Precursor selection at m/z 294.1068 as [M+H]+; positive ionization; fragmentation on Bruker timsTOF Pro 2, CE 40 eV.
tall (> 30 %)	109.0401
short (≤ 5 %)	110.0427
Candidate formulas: C11H14F3N3O3 (+2.7 ppm), C7H13F2N9S (+4.3 ppm), C12H21FNO2PS (-6.6 ppm), C8H18F3N3O3S (-8.8 ppm); 32 CHNOPSFCl formulas within 10 ppm. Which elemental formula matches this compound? C11H14F3N3O3. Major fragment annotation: 109.0401 C5H5N2O+. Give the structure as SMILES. CCOC(=O)CC(NC(=O)c1ccn(C)n1)C(F)(F)F.
